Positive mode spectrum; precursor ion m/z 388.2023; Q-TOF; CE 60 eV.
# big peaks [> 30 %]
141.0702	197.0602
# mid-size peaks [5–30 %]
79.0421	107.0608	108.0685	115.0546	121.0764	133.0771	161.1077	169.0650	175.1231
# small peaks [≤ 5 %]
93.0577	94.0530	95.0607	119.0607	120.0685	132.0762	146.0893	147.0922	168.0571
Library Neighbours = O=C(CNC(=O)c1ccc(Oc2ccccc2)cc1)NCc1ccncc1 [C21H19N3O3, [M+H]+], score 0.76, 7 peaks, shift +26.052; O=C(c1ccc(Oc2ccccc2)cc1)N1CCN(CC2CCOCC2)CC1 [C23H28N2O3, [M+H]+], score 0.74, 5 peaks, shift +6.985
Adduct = [M+H]+
Neutral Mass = 387.1947
Formula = C24H25N3O2
Fragments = 197.0602 C13H9O2+, 169.0650 C12H9O+, 141.0702 C11H9+, 108.0685 C6H8N2+, 107.0608 C6H7N2+
Groups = amide, benzene ring, pyridine, piperidine
Smiles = O=C(NCC1CCN(c2ccncc2)CC1)c1cccc(Oc2ccccc2)c1
Name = 3-phenoxy-N-{[1-(pyridin-4-yl)piperidin-4-yl]methyl}benzamide
